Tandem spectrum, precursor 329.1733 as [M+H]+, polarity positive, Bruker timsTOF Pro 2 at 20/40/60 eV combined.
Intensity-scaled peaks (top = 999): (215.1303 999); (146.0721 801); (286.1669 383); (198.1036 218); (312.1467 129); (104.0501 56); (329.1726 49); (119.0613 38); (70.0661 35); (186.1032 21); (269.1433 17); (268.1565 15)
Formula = C16H20N6O2
Precursor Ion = C16H21N6O2+
Diagnostic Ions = 70.0661 = pyrrolinium (proline/pyrrolidine immonium)
Smiles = n1c(-c2ccccc2)n[nH]c1C1CCCN1C(=O)C(C)NC(N)=O
